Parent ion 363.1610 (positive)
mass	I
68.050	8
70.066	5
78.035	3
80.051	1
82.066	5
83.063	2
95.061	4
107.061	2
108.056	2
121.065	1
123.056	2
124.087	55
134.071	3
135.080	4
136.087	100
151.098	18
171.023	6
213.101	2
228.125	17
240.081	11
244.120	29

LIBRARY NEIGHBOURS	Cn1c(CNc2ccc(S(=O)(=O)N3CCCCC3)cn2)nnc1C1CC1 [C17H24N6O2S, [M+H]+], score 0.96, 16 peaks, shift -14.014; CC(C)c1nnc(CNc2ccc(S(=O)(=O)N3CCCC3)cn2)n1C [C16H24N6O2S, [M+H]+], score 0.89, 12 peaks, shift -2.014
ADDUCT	[M+H]+
FORMULA	C16H22N6O2S
FRAGMENTS	240.081 C10H14N3O2S+; 228.125 C12H14N5+; 171.023 C6H7N2O2S+; 151.098 C7H11N4+; 136.087 C7H10N3+; 124.087 C6H10N3+; 70.066 C4H8N+; 68.050 C4H6N+
DIAGNOSTIC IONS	70.066 = pyrrolinium (proline/pyrrolidine immonium)
SMILES	Cn1c(CNc2ccc(S(=O)(=O)N3CCCC3)cn2)nnc1C1CC1
INSTRUMENT	Bruker timsTOF Pro 2
COLLISION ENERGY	40 eV
